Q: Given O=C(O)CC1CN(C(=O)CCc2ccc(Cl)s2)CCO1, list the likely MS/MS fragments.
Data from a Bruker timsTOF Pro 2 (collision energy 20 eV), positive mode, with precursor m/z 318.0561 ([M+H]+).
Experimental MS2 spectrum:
```text
318.0566:19 <C13H17ClNO4S+>
300.0470:4 <C13H15ClNO3S+>
258.0355:11 <C11H13ClNO2S+>
172.0608:2 <C7H10NO4+>
146.0814:44 <C6H12NO3+>
130.9720:24 <C5H4ClS+>
128.0710:100 <C6H10NO2+>
88.0401:2 <C3H6NO2+>
86.0608:7 <C4H8NO+>
```
Collision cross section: 163.3
